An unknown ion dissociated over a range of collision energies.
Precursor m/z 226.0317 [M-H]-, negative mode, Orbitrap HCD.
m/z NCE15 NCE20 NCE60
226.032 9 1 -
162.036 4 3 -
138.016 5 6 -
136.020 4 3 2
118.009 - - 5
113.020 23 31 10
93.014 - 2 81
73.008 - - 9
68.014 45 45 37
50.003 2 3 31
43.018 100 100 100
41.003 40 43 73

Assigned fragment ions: 113.020 C6H3F2-, 93.014 C6H2F-, 68.014 C3H2NO-, 50.003 C3N-, 43.018 C2H3O-, 41.003 C2HO-
Neutral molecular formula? C10H7F2NO3
Write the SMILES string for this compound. O=C(O)C1CC(c2cc(F)ccc2F)=NO1
